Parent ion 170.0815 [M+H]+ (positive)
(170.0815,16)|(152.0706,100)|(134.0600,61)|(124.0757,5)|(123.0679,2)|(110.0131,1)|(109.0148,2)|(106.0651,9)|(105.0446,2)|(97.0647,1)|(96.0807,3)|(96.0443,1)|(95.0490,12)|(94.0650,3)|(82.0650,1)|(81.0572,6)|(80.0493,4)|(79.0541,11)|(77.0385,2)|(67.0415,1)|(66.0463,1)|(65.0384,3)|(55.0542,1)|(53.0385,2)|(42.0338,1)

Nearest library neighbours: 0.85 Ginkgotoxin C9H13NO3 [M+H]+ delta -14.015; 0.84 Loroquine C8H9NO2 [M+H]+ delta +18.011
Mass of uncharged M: 169.0739
Neutral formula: C8H11NO3
Exercise: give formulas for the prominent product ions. 152.0706 C8H10NO2+; 134.0600 C8H8NO+; 124.0757 C7H10NO+; 106.0651 C7H8N+; 94.0650 C6H8N+; 81.0572 C5H7N+; 80.0493 C5H6N+
Q: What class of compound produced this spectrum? Pyridoxines
Structure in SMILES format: OCc1c(CO)cnc(C)c1O
What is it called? pyridoxine
Organisms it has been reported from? Homo sapiens, Escherichia coli
Which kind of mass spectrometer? Orbitrap ID-X
CE: stepped or merged NCE 20/30/60
